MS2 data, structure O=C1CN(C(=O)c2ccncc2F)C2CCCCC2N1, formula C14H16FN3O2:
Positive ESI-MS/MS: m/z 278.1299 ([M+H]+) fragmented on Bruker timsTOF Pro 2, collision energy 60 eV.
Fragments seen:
intermediate [5-30%] at m/z 78.035; 79.055; 81.070 [C6H9+]; 96.024 [C5H3FN+]; 98.097 [C6H12N+]; 153.046 [C7H6FN2O+].
dominant [>30%] at m/z 97.033 [C5H4FN+]; 98.040 [C5H5FN+].
CCS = 244.1
